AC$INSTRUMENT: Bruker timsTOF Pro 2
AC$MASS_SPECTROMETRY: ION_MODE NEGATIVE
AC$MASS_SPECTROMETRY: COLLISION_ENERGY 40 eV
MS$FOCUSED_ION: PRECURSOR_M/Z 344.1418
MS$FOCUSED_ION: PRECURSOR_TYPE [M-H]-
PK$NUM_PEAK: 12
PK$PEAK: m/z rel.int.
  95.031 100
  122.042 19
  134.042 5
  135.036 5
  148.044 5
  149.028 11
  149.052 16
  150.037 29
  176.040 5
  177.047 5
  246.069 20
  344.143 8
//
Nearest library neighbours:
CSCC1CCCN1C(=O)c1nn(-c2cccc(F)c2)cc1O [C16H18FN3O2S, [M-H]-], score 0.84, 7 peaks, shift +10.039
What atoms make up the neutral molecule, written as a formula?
C18H20FN3O3
Proposed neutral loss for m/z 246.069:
C6H10O
Propose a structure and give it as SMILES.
CC1CC2(CO1)CC(NC(=O)c1nn(-c3ccc(F)cc3)cc1O)C2
Compound:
1-(4-fluorophenyl)-4-hydroxy-N-{7-methyl-6-oxaspiro[3.4]octan-2-yl}-1H-pyrazole-3-carboxamide
